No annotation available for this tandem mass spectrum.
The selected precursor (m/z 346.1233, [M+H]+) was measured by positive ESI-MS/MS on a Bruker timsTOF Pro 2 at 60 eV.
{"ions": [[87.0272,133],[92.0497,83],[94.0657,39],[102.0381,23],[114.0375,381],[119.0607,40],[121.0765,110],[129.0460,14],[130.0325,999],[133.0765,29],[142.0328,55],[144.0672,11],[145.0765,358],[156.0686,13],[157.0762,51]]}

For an [M+H]+ ion, the uncharged species has mass 346.1233 - 1.0073 = 345.1160 Da.
formula_candidates=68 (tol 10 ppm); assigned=C17H19N3O3S; error=+3.8 ppm; rdbe=10
Product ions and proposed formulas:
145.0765 C9H9N2+, loss of C8H11NO3S
130.0325 C5H8NOS+, loss of C12H12N2O2
121.0765 C7H9N2+, loss of C10H11NO3S
114.0375 C5H8NS+, loss of C12H12N2O3
92.0497 C6H6N+, loss of C11H14N2O3S
Annotated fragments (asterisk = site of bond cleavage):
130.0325 *n1c(C)c(C)sc1=O
92.0497 *Nc1ccccc1*
Note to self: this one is Cc1sc(=O)n(CCC(=O)N2CCC(=O)Nc3ccccc32)c1C, C17H19N3O3S.
